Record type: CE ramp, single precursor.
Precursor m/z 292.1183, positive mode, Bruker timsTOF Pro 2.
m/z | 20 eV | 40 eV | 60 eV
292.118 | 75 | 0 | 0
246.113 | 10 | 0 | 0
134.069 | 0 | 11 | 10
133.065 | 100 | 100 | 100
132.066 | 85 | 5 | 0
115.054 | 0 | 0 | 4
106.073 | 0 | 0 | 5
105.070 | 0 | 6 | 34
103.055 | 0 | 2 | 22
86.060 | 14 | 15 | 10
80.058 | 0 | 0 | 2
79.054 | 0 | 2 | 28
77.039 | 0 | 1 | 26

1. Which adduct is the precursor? [M+H]+
2. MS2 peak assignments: 246.113 C14H16NO3+, 133.065 C9H9O+, 132.066 C5H10NO3+, 105.070 C8H9+, 103.055 C8H7+, 86.060 C4H8NO+, 79.054 C6H7+, 77.039 C6H5+
3. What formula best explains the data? C15H17NO5
4. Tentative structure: O=C(O)C1CN(C(=O)Cc2ccc3c(c2)CCO3)CCO1
5. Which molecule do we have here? 4-[2-(2,3-dihydro-1-benzofuran-5-yl)acetyl]morpholine-2-carboxylic acid
